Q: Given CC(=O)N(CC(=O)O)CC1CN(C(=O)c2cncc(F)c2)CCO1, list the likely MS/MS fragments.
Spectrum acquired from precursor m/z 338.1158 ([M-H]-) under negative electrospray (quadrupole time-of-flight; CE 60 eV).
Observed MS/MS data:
<72.0457, 0.08> C3H6NO-; <76.0190, 0.09> C5H2N-
<96.0255, 1.00> C5H3FN-
CCS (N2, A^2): 172.8
